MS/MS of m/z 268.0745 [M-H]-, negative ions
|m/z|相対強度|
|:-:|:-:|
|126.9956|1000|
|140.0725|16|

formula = C13H16ClNO3
precursor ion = C13H15ClNO3-
fragments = 126.9956 C6H4ClO-
smiles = O=C(O)C1CCCN1CCOc1ccc(Cl)cc1
name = 1-[2-(4-chlorophenoxy)ethyl]pyrrolidine-2-carboxylic acid
instrument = Bruker timsTOF Pro 2
collision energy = 20/40/60 eV combined
ccs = 242.2
